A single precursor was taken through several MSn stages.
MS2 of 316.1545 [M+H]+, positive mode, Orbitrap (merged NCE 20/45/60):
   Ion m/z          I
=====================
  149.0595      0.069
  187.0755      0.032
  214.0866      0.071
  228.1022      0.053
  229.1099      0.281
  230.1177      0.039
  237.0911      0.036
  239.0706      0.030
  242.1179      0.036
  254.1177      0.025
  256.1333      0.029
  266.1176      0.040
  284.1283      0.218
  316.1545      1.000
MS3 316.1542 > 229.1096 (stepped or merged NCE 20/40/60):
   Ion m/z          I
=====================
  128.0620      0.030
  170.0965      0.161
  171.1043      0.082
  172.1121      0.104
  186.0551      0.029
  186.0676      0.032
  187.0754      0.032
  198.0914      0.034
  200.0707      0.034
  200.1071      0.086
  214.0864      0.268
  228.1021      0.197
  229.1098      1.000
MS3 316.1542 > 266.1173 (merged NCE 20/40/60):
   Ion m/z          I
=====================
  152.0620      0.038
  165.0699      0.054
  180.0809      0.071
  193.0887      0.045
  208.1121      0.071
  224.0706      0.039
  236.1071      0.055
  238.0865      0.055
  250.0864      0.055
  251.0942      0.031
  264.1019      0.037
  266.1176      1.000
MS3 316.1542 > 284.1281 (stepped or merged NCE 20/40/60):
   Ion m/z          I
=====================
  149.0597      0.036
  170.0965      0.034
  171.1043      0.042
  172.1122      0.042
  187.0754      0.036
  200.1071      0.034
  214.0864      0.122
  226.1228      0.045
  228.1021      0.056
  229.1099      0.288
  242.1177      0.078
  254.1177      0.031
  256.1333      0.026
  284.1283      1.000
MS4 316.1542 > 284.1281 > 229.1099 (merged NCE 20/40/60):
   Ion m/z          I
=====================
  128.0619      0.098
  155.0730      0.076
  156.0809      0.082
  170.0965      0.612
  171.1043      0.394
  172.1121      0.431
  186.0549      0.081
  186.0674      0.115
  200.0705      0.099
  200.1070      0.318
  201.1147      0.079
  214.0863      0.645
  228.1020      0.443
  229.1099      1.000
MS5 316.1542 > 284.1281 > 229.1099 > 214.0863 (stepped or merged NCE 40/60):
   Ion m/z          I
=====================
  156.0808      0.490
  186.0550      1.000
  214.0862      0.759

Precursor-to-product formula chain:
C18H22NO4+ -(C4H7O2)-> C14H15NO2+
C18H22NO4+ -(CH6O2)-> C17H16NO2+
C18H22NO4+ -(CH4O)-> C17H18NO3+ -(C3H3O)-> C14H15NO2+ -(CH3)-> C13H12NO2+
Molecular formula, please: C18H21NO4. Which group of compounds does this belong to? Cephalotaxus alkaloids. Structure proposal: COC1=CC23CCCN2CCc2cc4c(cc2C3C1O)OCO4. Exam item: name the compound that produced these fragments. Cephalotaxine. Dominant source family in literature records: Taxaceae.
